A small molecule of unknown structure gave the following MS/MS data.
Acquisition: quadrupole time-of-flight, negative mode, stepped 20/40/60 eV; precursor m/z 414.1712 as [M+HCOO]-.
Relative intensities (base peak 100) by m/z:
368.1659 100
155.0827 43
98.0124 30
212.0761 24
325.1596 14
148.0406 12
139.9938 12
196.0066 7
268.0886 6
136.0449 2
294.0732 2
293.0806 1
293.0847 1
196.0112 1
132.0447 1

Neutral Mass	369.1722
Precursor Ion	C18H28N3O6S-
Fragments	368.1659 C17H26N3O4S-; 325.1596 C16H25N2O3S-; 212.0761 C10H14NO2S-; 155.0827 C7H11N2O2-; 98.0124 C3H2N2O2-
Formula	C17H27N3O4S
Smiles	CCN(CC)S(=O)(=O)c1ccc(C(=O)N(CC(N)=O)C(C)(C)C)cc1
